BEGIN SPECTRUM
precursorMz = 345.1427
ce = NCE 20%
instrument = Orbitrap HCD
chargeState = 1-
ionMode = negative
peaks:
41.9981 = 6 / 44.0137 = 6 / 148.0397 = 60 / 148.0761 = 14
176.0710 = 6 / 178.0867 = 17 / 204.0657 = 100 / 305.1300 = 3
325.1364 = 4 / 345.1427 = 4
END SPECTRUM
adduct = [M-H]-
formula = C16H21F3N2O3
smiles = CC(C)C(NC(=O)NC1c2ccccc2OCC1CO)C(F)(F)F
